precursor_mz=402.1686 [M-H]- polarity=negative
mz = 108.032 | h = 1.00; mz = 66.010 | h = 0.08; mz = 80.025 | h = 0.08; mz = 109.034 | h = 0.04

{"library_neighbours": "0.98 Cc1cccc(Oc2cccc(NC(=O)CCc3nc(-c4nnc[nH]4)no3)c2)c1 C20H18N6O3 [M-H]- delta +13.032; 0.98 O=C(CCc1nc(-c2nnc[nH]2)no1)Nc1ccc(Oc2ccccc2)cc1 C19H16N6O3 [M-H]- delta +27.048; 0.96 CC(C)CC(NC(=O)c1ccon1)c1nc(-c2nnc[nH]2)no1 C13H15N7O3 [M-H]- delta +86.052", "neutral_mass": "403.1757", "formula": "C21H21N7O2", "smiles": "CC(Nc1ccc(NC(=O)CCc2nc(-c3nnc[nH]3)no2)cc1)c1ccccc1", "instrument": "Bruker timsTOF Pro 2", "collision_energy": "60 eV", "ccs": "190.7"}
